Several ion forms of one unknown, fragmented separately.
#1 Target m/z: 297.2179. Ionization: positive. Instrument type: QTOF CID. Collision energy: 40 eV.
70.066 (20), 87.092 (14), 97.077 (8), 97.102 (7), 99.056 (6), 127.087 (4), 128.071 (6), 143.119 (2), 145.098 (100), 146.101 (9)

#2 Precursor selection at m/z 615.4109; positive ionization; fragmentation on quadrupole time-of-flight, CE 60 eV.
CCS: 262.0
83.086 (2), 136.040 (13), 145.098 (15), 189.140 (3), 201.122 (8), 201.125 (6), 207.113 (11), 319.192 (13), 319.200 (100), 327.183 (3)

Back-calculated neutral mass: 296.2106 from 297.2179 as [M+H]+, 296.2108 from 615.4109 as [2M+Na]+.
1. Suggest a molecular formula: C16H28N2O3
2. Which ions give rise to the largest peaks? from the [2M+Na]+ precursor, 319.200 C16H28N2NaO3+, 207.113 C11H15N2O2+, 145.098 C6H13N2O2+, 136.040 C7H6NO2+
3. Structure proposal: CCC(=O)N1CCC(NC(=O)COC2CCCC(C)C2)C1
